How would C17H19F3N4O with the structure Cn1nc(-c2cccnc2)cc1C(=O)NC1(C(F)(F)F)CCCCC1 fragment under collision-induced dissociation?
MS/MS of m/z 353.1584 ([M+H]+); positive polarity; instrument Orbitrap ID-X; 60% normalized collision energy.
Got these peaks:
s [30-100%]: 203.0928
m [5-30%]: 117.0573; 160.0869
w [0-5%]: 105.0448; 130.0652; 132.0808; 185.0823; 353.1582
